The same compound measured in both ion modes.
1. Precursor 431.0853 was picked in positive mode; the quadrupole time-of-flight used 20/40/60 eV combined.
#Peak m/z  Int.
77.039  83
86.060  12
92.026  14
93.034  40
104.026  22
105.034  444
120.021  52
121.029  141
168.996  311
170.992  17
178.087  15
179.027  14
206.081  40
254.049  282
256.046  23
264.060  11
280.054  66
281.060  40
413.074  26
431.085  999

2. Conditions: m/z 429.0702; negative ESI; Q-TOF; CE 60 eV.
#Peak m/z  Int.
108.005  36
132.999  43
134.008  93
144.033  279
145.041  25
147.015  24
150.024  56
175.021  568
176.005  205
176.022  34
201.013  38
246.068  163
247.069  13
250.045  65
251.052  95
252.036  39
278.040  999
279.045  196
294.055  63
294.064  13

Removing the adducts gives 430.0780 from 431.0853 as [M+H]+; 430.0775 from 429.0702 as [M-H]-.
- what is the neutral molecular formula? C19H18N4O4S2
- Key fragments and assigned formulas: from the [M+H]+ precursor, 280.054 C15H10N3OS+; 254.049 C11H12NO4S+; 168.996 C7H5O3S+; 105.034 C7H5O+; 77.039 C6H5+
- What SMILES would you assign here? O=C(Nc1nc(-c2ccccn2)cs1)c1cccc(S(=O)(=O)N2CCOCC2)c1
